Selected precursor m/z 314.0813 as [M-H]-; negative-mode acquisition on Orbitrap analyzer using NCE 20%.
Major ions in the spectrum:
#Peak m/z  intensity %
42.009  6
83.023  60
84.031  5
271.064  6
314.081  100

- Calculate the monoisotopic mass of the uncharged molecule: 315.0887
- Write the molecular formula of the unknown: C15H14ClN5O
- Give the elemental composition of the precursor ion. C15H13ClN5O-
- Resolved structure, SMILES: Clc1ccc(COc2ccc(CNc3nn[nH]n3)cc2)cc1
